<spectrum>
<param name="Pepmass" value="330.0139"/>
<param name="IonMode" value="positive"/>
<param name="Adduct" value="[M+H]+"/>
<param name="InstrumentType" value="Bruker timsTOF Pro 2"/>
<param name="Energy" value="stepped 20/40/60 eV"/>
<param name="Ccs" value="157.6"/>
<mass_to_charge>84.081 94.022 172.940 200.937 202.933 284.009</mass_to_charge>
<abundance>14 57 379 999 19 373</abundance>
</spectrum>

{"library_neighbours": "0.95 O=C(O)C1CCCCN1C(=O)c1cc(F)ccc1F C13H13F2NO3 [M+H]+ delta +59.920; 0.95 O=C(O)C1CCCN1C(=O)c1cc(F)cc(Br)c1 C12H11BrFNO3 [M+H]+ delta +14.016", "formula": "C13H13BrFNO3", "fragments": "284.009 C12H12BrFNO+, 200.937 C7H3BrFO+, 172.940 C6H3BrF+", "smiles": "O=C(NC1(C(=O)O)CCCC1)c1cc(F)ccc1Br"}
